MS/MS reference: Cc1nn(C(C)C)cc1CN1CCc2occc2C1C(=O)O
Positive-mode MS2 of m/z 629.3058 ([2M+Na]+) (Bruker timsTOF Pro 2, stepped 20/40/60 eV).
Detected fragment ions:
326.148 (100, C16H21N3NaO3+), 137.108 (31, C8H13N2+), 188.035 (8), 144.044 (7, C9H6NO+), 95.061 (4, C5H7N2+), 96.058 (3), 89.060 (3)
